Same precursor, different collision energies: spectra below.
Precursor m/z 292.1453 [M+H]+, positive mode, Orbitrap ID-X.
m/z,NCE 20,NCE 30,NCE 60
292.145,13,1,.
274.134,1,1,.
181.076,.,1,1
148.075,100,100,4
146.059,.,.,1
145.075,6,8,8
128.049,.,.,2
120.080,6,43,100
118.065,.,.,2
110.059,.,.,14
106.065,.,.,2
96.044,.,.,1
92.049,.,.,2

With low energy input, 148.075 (C9H10NO+) is the prominent product ion; with high energy input, 120.080 (C8H10N+) is.
- Formula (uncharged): C18H17N3O
- Please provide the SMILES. O=C(CCCc1ccccn1)Nc1cnc2ccccc2c1
